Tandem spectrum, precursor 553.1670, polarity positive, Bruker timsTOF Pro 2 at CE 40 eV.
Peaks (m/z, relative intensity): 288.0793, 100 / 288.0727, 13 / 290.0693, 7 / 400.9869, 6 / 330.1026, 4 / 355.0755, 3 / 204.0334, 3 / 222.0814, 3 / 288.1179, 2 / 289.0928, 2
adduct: [2M+Na]+
formula: C12H15N3O2S
